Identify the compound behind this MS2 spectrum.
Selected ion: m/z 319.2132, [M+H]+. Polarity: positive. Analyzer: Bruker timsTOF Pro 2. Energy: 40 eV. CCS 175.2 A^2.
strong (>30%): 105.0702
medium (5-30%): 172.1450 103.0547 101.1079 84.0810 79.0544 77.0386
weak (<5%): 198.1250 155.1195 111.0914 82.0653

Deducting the [M+H]+ adduct from the precursor gives 319.2132 - 1.0073 = 318.2059 Da.
14 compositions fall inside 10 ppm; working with C17H26N4O2 (+1.1 ppm; RDBE 7).
Here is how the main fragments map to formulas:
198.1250 C9H16N3O2+, loss of C8H11N
172.1450 C8H18N3O+, loss of C9H9NO
105.0702 C8H9+, loss of C9H18N4O2
103.0547 C8H7+, loss of C9H20N4O2
101.1079 C5H13N2+, loss of C12H14N2O2
84.0810 C5H10N+, loss of C12H17N3O2; tetrahydropyridinium (piperidine type)
79.0544 C6H7+, loss of C11H20N4O2
77.0386 C6H5+, loss of C11H22N4O2; phenyl
Candidate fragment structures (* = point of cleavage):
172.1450 *NC(C)C(=O)NC1CCN(*)CC1
105.0702 *C(C)c1ccccc1
103.0547 *C(C)c1ccccc1
101.1079 *NC1CCN(*)CC1
Everything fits CC(NC(N)=O)C(=O)NC1CCN(C(C)c2ccccc2)CC1, a C17H26N4O2 molecule.
